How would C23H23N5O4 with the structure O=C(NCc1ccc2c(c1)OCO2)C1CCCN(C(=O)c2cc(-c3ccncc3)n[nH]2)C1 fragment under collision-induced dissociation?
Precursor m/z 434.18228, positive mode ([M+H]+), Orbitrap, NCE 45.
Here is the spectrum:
dominant (>30%): 135.04404 / 172.05060 / 190.06119 / 263.13931
intermediate (5-30%): 116.04939 / 144.04439 / 283.11948 / 434.18234
